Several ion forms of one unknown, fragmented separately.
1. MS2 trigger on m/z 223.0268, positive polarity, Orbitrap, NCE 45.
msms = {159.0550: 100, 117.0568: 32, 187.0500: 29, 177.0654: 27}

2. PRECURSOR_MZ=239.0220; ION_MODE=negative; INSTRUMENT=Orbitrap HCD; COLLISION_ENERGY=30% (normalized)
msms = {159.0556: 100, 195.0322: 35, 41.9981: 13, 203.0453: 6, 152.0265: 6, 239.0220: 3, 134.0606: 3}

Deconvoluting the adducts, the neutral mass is 240.0301 from 223.0268 as [M+H-H2O]+, 240.0293 from 239.0220 as [M-H]-.
Q: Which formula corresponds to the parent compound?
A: C10H9ClN2O3
Q: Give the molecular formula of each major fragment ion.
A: from the [M+H-H2O]+ precursor, 187.0500 C10H7N2O2+; 159.0550 C9H7N2O+; 117.0568 C8H7N+
Q: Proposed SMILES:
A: O=C(O)c1ccc(Cl)c(N2CCNC2=O)c1
